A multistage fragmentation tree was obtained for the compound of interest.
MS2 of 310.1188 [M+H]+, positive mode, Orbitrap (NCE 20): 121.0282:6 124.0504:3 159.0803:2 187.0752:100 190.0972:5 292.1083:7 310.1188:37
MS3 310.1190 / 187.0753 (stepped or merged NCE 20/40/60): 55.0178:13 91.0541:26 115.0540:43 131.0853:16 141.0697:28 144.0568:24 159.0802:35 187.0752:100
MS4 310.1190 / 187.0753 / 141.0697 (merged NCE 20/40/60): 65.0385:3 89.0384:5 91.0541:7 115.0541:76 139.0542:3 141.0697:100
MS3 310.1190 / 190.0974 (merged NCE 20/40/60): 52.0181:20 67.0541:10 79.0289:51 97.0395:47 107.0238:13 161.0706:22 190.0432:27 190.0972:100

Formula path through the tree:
C17H16N3O3+, minus C5H5N3O gives C12H11O2+, minus CH2O2 gives C11H9+
C17H16N3O3+, minus C7H4O2 gives C10H12N3O+
formula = C17H15N3O3
smiles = O=C1CC2(CCN(C(=O)c3cnccn3)C2)Oc2ccccc21
